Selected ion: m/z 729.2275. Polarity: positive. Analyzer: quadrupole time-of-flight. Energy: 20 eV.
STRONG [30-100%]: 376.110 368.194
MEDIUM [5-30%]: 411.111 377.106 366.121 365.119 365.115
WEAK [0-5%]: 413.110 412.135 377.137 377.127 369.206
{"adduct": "[2M+Na]+", "formula": "C19H19N3O2S", "precursor_ion": "C38H38N6NaO4S2+", "rdbe": "12"}
